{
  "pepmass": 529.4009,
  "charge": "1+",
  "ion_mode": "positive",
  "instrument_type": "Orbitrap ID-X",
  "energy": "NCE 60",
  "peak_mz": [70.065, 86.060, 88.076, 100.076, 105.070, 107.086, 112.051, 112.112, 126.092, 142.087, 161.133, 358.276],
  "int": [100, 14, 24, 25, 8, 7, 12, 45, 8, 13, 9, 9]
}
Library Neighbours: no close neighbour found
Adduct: [M]+
Formula: C32H53N2O4+
Smiles: C=CC[N+]1(C2CC3C4CCC5CC(O)C(N6CCOCC6)CC5(C)C4CCC3(C)C2OC(C)=O)CCCC1
Name: Rocuronium
